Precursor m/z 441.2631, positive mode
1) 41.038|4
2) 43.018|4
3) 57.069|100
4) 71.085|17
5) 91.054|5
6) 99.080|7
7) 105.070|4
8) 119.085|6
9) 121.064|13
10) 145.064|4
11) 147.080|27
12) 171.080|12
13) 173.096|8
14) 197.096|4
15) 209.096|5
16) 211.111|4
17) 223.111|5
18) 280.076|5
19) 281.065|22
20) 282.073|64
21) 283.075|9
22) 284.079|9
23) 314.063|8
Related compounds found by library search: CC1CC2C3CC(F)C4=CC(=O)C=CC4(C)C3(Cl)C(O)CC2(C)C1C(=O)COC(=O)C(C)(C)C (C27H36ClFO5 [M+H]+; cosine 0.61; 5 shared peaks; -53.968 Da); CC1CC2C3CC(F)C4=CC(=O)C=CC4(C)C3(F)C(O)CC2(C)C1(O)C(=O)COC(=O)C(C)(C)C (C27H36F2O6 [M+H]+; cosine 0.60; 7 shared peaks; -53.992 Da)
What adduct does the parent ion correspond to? [M+H-H2O]+
Molecular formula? C27H38O6
Label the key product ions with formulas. 171.080 C12H11O+; 147.080 C10H11O+; 121.064 C8H9O+; 71.085 C5H11+; 57.069 C4H9+
Structurally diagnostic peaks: 57.069 = butyl cation
How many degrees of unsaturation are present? 9
Superclass/class: Steroids and steroid derivatives / Pregnane steroids
Can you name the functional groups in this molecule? ester, ketone, alcohol, steroid-type tetracycle
Write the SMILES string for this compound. CC(C)(C)CC(=O)OCC(=O)C1(O)CCC2C3CCC4=CC(=O)C=CC4(C)C3C(O)CC21C
Name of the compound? prednisolone tebutate
Instrument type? Orbitrap ID-X
Which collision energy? NCE 60
